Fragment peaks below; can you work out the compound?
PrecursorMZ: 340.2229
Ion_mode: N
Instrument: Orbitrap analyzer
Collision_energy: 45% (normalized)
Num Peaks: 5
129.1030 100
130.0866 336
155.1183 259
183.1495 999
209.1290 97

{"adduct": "[M-H]-", "formula": "C17H31N3O4", "name": "diprotin A", "smiles": "CCC(C)C(N)C(=O)N1CCCC1C(=O)NC(C(=O)O)C(C)CC"}
